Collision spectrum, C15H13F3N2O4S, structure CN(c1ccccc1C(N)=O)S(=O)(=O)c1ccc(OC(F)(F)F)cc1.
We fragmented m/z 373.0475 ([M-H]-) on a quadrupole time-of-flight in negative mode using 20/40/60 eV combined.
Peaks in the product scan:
84.9908:56 161.0190:3 161.0223:15 176.0336:4 177.0171:5 224.9841:84 309.0874:100
CCS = 173.6
